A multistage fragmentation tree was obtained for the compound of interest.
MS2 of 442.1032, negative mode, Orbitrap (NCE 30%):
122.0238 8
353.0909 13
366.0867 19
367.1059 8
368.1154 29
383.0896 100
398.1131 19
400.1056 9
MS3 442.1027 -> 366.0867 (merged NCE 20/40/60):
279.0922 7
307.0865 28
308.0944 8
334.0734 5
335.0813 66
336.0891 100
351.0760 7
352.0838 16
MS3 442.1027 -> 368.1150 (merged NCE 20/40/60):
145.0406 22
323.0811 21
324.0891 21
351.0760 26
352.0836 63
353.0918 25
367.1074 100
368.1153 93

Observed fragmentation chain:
C24H16N3O6- -(C2H4O3)-> C22H12N3O3-
C24H16N3O6- -(CNO3)-> C23H16N2O3-
adduct	[M-H]-
formula	C24H17N3O6
smiles	COc1ccc2nc(C=Cc3cccc([N+](=O)[O-])c3)n(-c3ccc(C(=O)O)cc3)c(=O)c2c1
name	QNZ46
